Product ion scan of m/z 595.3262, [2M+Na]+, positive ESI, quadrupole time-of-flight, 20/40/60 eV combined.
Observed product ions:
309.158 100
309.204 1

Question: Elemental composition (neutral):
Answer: C17H22N2O2
